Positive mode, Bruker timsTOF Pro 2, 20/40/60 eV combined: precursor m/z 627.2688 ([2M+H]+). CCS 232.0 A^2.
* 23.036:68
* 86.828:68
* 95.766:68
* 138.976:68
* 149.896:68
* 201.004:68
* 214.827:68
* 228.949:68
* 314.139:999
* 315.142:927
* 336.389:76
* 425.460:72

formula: C18H19NO4
fragments: 314.139 C18H20NO4+
name: 4-[3-(naphthalen-2-yl)propanoyl]morpholine-3-carboxylic acid
smiles: O=C(O)C1COCCN1C(=O)CCc1ccc2ccccc2c1
